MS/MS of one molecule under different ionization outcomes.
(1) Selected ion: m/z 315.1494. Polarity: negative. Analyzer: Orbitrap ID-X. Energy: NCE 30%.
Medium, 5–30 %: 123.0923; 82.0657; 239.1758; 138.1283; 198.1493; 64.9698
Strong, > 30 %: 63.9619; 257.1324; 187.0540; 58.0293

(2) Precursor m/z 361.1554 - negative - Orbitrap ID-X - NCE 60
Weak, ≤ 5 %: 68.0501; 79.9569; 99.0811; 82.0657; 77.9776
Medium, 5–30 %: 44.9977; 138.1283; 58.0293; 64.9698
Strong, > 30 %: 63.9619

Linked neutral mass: 316.1567 from 315.1494 as [M-H]-, 316.1572 from 361.1554 as [M+HCOO]-
What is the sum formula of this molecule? C13H24N4O3S. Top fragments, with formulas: from the [M-H]- precursor, 138.1283 C9H16N-, 82.0657 C5H8N-, 64.9698 HO2S-, 63.9619 O2S-. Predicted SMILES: CCC(CC)C1CC(NS(=O)(=O)c2cn(C)nn2)CCO1.
